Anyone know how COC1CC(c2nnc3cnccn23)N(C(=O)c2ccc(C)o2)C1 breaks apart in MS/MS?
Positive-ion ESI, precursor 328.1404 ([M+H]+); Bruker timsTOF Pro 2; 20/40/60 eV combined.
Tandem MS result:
- strong (> 30 %): 109.029,328.141
- medium (5–30 %): 121.051,208.098
- weak (≤ 5 %): 171.067,176.071
